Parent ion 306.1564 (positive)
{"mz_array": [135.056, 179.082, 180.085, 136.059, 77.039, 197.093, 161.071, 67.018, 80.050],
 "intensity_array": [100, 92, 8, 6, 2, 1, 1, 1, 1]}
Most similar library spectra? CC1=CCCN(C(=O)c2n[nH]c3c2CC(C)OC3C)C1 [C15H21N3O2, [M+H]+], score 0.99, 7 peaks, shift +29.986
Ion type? [M+H]+
Composition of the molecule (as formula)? C14H19N5O3
Compound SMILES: Cc1noc(CN(C)C(=O)c2n[nH]c3c2CC(C)OC3C)n1
MS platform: Bruker timsTOF Pro 2
Energy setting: 40 eV
Collision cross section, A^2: 173.5
